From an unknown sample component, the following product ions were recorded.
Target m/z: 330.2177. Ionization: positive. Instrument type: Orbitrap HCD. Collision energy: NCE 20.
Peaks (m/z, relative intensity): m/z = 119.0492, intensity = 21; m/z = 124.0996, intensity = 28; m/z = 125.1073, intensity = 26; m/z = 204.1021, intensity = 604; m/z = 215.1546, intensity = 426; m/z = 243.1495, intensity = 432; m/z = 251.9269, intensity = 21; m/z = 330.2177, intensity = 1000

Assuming [M+H]+, subtracting the adduct gives 330.2177 - 1.0073 = 329.2104 Da for the neutral.
Note: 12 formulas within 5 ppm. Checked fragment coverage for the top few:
C10H29FN7O2P 0.0 ppm, 96%
C19H27N3O2 +0.3 ppm, 99%
C9H25F2N9O2 +1.5 ppm, 96%
C12H24FN9O +5.0 ppm, 60%
Fragment-based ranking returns C19H27N3O2; error = +0.3 ppm, RDBE = 8.
Assigned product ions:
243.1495 C15H19N2O+, loss of morpholine (C4H9NO)
215.1546 C14H19N2+, loss of C5H9NO2
204.1021 C12H14NO2+, loss of C7H14N2
Fragment-to-structure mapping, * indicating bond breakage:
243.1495 *Cc1ccc(C(=O)N2CCN(C3CC3)CC2)cc1
204.1021 *C(=O)c1ccc(CN2CCOCC2)cc1
The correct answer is Bavisant, C19H27N3O2, SMILES O=C(c1ccc(CN2CCOCC2)cc1)N1CCN(C2CC2)CC1.
Assign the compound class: Benzenoids > Benzene and substituted derivatives > Benzoic acids and derivatives
